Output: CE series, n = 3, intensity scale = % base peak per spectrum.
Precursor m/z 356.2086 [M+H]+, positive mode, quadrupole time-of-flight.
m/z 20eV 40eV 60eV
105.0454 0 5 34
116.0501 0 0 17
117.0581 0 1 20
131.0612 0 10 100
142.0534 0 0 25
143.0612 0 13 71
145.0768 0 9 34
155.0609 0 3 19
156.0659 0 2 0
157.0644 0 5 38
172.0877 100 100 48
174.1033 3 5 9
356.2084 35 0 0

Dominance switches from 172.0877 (C10H10N3+) to 131.0612 (C8H7N2+) across the collision energy range.
Formula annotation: C19H25N5O2. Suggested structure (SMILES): Cn1cc(CN2CCN(C(=O)C3CCCO3)CC2)c(-c2cccnc2)n1.
